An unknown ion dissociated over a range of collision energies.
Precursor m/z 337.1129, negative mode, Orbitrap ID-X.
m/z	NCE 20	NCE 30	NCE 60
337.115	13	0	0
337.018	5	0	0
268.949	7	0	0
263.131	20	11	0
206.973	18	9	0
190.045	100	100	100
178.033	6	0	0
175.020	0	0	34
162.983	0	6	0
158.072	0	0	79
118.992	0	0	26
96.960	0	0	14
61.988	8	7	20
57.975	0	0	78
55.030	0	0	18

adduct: [M-H]-
fragments: 190.045 C9H8N3S-, 158.072 C9H8N3-, 57.975 CNS-
formula: C18H18N4OS
smiles: Cc1ccc(NC(=O)CSc2nnc(-c3ccccc3)n2C)cc1
